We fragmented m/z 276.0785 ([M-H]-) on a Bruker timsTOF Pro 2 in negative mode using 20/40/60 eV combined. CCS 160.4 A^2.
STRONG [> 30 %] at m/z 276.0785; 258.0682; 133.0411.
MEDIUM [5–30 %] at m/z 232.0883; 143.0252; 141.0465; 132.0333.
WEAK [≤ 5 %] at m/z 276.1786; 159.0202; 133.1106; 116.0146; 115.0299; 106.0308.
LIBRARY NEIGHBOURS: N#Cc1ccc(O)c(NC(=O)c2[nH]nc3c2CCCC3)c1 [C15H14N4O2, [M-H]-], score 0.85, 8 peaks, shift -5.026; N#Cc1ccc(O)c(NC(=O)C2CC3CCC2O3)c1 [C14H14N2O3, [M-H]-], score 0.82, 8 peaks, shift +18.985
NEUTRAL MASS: 277.0851
CANDIDATE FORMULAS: C9H11N9S (-0.1 ppm), C16H11N3O2 (+2.3 ppm), C8H15F4N3OS (-5.1 ppm); 29 CHNOPSFCl formulas within 10 ppm
FORMULA: C16H11N3O2
NEUTRAL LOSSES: H2O (water) to 258.0682
SMILES: c1cc(C#N)cc(NC(=O)c2cccc3cc[nH]c23)c1O
